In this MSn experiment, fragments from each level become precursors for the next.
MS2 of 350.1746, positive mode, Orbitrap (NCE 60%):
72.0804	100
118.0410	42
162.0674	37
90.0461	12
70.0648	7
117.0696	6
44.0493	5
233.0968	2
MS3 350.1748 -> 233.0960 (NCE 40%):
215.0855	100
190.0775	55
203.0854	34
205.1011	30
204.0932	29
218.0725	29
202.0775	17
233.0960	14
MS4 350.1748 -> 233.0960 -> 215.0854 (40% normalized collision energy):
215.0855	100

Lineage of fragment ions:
C22H24NO3+ -(C5H11NO2)-> C17H13O+ -(H2O)-> C17H11+
Question: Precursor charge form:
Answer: [M+H]+
Question: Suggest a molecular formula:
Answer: C22H23NO3
Question: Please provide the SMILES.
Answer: C(Oc1cccc2ccccc12)c1ccc(C(=O)OCCN(C)C)cc1
